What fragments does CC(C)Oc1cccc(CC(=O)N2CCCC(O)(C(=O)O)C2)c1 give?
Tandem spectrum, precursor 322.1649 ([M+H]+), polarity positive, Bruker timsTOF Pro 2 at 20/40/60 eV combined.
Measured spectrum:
5-30%: 77.039 [C6H5+], 100.076 [C5H10NO+], 128.071 [C6H10NO2+], 149.096 [C10H13O+], 280.118 [C14H18NO5+]. above 30% of base peak: 107.050 [C7H7O+], 146.082 [C6H12NO3+], 322.165 [C17H24NO5+].
Ion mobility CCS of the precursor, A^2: 181.5
